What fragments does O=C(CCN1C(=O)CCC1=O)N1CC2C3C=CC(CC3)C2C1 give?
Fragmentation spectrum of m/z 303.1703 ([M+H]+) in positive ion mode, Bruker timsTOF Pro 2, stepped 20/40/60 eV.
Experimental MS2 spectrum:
93.0700 53
121.1016 54
126.0553 82
150.1281 623
154.0504 286
303.1710 999
